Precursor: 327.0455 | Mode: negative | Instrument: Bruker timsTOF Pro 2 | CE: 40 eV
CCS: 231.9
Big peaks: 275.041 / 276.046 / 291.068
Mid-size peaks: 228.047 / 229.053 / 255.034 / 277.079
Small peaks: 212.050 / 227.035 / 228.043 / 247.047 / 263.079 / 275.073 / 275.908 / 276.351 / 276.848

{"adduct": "[M+Cl]-", "neutral_mass": "292.0772", "precursor_ion": "C13H10ClF2N4O2-", "fragments": "291.068 C13H9F2N4O2-, 276.046 C12H6F2N4O2-, 229.053 C11H6FN4O-", "neutral_losses": "ClH (hydrogen chloride) to 291.068", "formula": "C13H10F2N4O2", "rdbe": "10", "groups": "aniline nitrogen; benzene ring; pyrimidine", "smiles": "Cn1c(=O)oc2cc(Nc3cc(C(F)F)ncn3)ccc21", "name": "6-{[6-(difluoromethyl)pyrimidin-4-yl]amino}-3-methyl-2,3-dihydro-1,3-benzoxazol-2-one"}
